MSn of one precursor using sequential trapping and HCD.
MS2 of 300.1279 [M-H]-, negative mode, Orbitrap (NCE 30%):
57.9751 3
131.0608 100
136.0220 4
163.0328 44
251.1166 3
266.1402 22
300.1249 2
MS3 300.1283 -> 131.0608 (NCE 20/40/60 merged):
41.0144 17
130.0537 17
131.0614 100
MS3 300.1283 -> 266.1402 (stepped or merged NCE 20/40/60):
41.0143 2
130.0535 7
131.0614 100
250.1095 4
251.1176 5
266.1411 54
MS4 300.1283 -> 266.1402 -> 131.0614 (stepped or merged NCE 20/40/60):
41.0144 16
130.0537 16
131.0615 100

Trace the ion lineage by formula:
C15H18N5S- -(H2S)-> C15H16N5-
FORMULA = C15H19N5S
SMILES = Cc1ccc(NC(=S)NN(C)c2nc(C)cnc2C)cc1
